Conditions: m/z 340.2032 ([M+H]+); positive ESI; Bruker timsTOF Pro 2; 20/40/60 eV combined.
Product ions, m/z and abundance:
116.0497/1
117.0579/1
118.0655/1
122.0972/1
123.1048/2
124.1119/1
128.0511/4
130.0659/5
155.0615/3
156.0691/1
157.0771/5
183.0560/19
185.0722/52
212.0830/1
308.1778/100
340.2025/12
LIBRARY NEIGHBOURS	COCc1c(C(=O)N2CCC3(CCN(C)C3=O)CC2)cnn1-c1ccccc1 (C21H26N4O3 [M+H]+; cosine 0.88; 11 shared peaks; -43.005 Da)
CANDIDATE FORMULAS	C15H28F3N3S (+0.9 ppm), C20H25N3O2 (+3.7 ppm), C12H29N5O4S (+5.6 ppm), C17H26F5N (-7.7 ppm); 27 CHNOPSFCl formulas within 10 ppm
FORMULA	C20H25N3O2
FRAGMENTS	308.1778 C19H22N3O+; 185.0722 C11H9N2O+; 183.0560 C11H7N2O+; 157.0771 C10H9N2+; 128.0511 C9H6N+
NEUTRAL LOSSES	CH4O (methanol) to 308.1778
SMILES	COCc1c(C(=O)N2CCCC3CCCC32)cnn1-c1ccccc1
